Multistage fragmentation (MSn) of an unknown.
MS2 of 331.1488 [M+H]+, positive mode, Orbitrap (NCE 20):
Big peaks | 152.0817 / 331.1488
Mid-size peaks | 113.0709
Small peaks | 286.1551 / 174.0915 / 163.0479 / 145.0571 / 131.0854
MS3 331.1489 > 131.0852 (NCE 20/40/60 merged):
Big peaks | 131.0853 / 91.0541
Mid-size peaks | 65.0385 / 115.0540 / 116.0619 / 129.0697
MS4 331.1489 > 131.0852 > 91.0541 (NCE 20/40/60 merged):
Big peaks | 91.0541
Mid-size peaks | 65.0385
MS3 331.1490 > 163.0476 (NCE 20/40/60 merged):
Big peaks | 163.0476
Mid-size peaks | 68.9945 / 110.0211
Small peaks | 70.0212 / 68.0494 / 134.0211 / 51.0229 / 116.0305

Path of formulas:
C13H18F3N6O+ -(C7H12N4O)-> C6H6F3N2+
Q: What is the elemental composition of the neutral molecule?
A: C13H17F3N6O
Q: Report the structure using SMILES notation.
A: CCc1nn(C)cc1NC(=O)NCc1cc(C(F)(F)F)nn1C
